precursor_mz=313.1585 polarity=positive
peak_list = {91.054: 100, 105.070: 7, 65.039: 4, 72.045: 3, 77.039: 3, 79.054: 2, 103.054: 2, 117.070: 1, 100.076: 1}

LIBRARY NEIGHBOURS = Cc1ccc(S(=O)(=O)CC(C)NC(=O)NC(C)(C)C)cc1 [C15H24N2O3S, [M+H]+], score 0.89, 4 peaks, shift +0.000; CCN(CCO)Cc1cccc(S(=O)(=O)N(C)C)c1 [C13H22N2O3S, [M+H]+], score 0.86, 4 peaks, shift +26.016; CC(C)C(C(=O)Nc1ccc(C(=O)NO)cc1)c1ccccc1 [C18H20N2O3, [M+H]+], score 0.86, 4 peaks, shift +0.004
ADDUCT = [M+H]+
NEUTRAL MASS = 312.1508
CANDIDATE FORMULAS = C15H24N2O3S (+1.5 ppm), C10H25ClN6OS (+4.2 ppm), C11H26ClN4O2P (+9.7 ppm); 35 CHNOPSFCl formulas within 10 ppm
FORMULA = C15H24N2O3S
FRAGMENTS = 77.039 C6H5+; 72.045 C3H6NO+
DIAGNOSTIC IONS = 77.039 = phenyl
SMILES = CN(C)C(=O)CCNS(=O)(=O)c1ccccc1C(C)(C)C
INSTRUMENT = Bruker timsTOF Pro 2
COLLISION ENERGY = 60 eV
CCS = 172.8
